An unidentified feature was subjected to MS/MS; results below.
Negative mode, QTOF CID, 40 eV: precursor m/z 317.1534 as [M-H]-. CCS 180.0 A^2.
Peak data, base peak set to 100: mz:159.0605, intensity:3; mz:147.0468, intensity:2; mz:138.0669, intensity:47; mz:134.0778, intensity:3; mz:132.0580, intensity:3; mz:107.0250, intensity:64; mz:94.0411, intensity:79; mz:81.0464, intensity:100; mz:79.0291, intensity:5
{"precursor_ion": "C15H18FN6O-", "fragments": "107.0250 C5H3N2O-; 94.0411 C4H4N3-; 81.0464 C4H5N2-", "formula": "C15H19FN6O", "groups": "amide; pyrrolidine; pyrazole; pyrimidine", "smiles": "CN(CC1CC(F)CN1c1ccncn1)C(=O)Cc1ccn[nH]1"}
